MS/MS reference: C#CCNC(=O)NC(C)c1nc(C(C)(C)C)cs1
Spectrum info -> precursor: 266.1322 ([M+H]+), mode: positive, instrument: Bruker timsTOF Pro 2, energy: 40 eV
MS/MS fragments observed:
168.085 100 C9H14NS+
153.061 52 C8H11NS+
152.053 21 C8H10NS+
170.082 7
138.038 6 C7H8NS+
112.022 5 C5H6NS+
155.058 3
142.069 2 C7H12NS+
Collision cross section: 161.2
